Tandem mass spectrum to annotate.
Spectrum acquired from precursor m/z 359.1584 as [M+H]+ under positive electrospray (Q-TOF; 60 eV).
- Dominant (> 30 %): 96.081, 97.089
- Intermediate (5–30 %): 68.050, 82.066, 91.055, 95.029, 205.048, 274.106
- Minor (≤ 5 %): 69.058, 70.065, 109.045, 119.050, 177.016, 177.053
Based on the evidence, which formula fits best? C17H21F3N2O3. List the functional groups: amide; tertiary amine; benzene ring; pyrrolidine; trifluoromethyl. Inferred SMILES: O=C(NC1CC1)C1CCCN1CCOc1ccc(OC(F)(F)F)cc1.
